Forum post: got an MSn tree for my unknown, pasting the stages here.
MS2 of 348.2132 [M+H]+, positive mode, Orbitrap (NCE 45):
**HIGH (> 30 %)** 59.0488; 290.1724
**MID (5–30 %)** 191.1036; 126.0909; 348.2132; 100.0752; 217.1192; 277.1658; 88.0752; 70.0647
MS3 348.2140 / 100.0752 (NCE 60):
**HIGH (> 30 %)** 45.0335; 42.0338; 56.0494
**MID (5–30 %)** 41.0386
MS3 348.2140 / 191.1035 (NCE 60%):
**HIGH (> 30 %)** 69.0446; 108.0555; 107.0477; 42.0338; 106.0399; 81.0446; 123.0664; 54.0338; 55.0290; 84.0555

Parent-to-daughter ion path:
C16H26N7O2+, minus C11H16N6O gives C5H10NO+
C16H26N7O2+, minus C8H15NO2 gives C8H11N6+
Best-fit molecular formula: C16H25N7O2
Please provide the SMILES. COCCn1c(-c2ccnn2C)nnc1N1CCN2CCOCC2C1
